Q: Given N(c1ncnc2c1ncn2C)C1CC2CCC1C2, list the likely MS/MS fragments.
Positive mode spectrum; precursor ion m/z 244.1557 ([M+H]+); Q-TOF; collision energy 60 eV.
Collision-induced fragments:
dominant (>30%): 95.086 [C7H11+]	106.040	108.056	133.051 [C6H5N4+]	150.078 [C6H8N5+] | intermediate (5-30%): 67.054 [C5H7+]	79.029	123.067
